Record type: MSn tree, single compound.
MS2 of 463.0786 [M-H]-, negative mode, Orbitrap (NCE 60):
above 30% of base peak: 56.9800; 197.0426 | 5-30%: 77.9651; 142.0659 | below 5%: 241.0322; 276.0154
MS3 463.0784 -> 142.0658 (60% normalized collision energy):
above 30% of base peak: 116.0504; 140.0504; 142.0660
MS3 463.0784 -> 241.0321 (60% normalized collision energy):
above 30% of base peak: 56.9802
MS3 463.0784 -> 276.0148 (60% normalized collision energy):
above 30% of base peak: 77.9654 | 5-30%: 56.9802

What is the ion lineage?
C24H19N2O4S2- -(C14H11NO4S2)-> C10H8N-
C24H19N2O4S2- -(C11H9NO2)-> C13H10NO2S2-
Molecular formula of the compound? C24H20N2O4S2. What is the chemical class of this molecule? Amino acids, peptides, and analogues. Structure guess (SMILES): C(#Cc1ccc(C)cc1)c1ccc(S(=O)(=O)NC(Cc2c[nH]c3ccccc23)C(=O)O)s1.
